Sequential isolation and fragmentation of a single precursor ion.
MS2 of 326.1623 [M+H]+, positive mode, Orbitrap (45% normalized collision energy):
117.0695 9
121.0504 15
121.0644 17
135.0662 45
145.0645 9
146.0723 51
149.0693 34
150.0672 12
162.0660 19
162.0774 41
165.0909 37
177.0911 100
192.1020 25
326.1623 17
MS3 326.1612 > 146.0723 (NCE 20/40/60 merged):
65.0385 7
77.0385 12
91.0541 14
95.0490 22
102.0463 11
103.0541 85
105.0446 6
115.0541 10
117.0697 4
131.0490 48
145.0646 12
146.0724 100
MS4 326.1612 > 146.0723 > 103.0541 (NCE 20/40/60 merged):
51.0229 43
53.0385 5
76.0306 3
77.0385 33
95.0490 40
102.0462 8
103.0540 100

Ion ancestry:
C17H20N5O2+ -(C7H10N5O)-> C10H10O+ -(C2H3O)-> C8H7+
What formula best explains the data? C17H19N5O2. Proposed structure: COc1cc2c(cc1OC)CN(c1nccn3c(C)nnc13)CC2.
